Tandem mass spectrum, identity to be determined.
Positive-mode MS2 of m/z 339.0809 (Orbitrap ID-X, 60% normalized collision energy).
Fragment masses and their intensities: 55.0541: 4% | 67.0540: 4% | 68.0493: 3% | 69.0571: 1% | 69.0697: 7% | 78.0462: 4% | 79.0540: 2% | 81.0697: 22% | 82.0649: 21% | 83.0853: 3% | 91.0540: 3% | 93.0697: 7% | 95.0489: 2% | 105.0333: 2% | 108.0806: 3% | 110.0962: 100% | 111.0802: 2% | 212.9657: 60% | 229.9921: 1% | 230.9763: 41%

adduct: [M+H]+
formula: C14H19BrN4O
smiles: O=C(NC12CCCC1NCC2)c1nn2c(c1Br)CCC2
